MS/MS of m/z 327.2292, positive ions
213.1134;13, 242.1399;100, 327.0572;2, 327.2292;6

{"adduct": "[M+H]+", "formula": "C18H26N6", "smiles": "CCCCN1CN=C(Nc2nc(C)c3cc(CC)ccc3n2)NC1", "instrument": "Orbitrap ID-X", "collision_energy": "20% (normalized)"}
